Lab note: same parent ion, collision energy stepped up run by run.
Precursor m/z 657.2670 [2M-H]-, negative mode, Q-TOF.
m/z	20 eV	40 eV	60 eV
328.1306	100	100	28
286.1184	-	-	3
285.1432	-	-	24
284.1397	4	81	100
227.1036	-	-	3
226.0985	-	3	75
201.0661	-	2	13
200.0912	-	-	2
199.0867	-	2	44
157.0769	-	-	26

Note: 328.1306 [C17H18N3O4-] is the top peak at low CE, replaced by 284.1397 [C16H18N3O2-] once the energy is high.
Formula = C17H19N3O4
Smiles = Cc1cnn(-c2ccc(C(=O)N3CCOCC3CC(=O)O)cc2)c1
